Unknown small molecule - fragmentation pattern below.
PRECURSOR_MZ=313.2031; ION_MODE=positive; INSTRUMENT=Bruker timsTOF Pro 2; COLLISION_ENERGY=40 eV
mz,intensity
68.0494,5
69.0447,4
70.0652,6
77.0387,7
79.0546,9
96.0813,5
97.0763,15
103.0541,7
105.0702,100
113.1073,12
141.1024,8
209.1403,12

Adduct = [M+H]+
Neutral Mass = 312.1950
Precursor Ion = C18H25N4O+
Fragments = 209.1403 C10H17N4O+; 105.0702 C8H9+; 97.0763 C5H9N2+
Diagnostic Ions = 77.0387 = phenyl, 70.0652 = pyrrolinium (proline/pyrrolidine immonium)
Formula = C18H24N4O
Rdbe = 9
Groups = amide; tertiary amine; benzene ring; pyrrolidine; imidazole
Smiles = CC(c1ccccc1)N1CCC(NC(=O)C(C)n2ccnc2)C1
